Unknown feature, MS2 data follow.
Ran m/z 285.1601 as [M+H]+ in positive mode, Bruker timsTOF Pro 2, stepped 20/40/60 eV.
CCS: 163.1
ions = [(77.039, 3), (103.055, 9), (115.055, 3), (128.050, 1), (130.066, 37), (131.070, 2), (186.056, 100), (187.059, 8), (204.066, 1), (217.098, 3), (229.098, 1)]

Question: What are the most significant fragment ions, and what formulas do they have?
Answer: 186.056 C11H8NO2+, 130.066 C9H8N+
Question: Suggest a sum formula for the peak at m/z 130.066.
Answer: C9H8N+
Question: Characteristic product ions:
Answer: 77.039 = phenyl
Question: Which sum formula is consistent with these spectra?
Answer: C17H20N2O2
Question: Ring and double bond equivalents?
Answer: 9
Question: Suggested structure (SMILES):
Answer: Cc1c(C(=O)N(C)C2CC2(C)C)c(O)nc2ccccc12
Question: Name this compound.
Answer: N-(2,2-dimethylcyclopropyl)-2-hydroxy-N,4-dimethylquinoline-3-carboxamide
